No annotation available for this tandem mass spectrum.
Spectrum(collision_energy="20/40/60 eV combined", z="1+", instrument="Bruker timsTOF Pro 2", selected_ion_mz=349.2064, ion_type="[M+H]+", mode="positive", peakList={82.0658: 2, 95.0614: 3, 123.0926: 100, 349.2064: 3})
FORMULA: C18H28N4OS
NAME: 2-(4-tert-butyl-1,3-thiazol-2-yl)-4-[(3-ethyl-1-methyl-1H-pyrazol-4-yl)methyl]morpholine
SMILES: CCc1nn(C)cc1CN1CCOC(c2nc(C(C)(C)C)cs2)C1
